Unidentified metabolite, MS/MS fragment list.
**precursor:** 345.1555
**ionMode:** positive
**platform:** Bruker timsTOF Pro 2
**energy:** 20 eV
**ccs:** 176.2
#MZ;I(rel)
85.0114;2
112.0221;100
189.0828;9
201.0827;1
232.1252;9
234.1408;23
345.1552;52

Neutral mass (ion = [M+H]+): 345.1555 - 1.0073 = 344.1482 Da.
Candidates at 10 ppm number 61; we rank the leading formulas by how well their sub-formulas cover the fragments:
C10H20N10O2S -2.7 ppm, 100%
C18H21FN4S +3.3 ppm, 100%
C10H17F5N8 -4.1 ppm, 100%
C8H19F3N10S +4.4 ppm, 100%
C18H21FN4S or C10H17F5N8? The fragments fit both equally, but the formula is C18H21FN4S (+3.3 ppm, RDBE 10).
Formulas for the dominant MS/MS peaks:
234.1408 C13H17FN3+, loss of C5H5NS
232.1252 C13H15FN3+, loss of C5H7NS
189.0828 C11H10FN2+, loss of C7H12N2S
112.0221 C5H6NS+, loss of C13H16FN3
Solution: 5-fluoro-2-[3-({methyl[(4-methyl-1,3-thiazol-5-yl)methyl]amino}methyl)pyrrolidin-1-yl]benzonitrile (C18H21FN4S), SMILES Cc1ncsc1CN(C)CC1CCN(c2ccc(F)cc2C#N)C1.
